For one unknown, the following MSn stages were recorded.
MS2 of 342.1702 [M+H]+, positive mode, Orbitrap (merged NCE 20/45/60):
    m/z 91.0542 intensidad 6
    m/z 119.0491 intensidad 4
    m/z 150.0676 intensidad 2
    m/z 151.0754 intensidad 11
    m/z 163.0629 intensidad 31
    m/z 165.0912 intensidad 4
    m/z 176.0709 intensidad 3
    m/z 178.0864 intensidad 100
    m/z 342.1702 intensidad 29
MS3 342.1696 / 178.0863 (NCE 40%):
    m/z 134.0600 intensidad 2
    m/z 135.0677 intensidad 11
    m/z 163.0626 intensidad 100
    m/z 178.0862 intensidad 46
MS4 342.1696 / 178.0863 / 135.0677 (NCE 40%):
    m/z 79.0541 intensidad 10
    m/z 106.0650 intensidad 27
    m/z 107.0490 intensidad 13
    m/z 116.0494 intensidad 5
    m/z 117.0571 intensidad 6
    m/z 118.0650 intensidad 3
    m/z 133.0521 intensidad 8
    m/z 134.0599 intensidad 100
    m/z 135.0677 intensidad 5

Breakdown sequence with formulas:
C20H24NO4+, minus C10H12O2 gives C10H12NO2+, minus C2H3O gives C8H9NO+
formula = C20H23NO4
class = Protoberberine alkaloids and derivatives
name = (+)-Corypalmine
smiles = COc1cc2c(cc1O)CCN1Cc3c(ccc(OC)c3OC)CC21
reported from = Annona leptopetala, Guatteria friesiana and 12 more
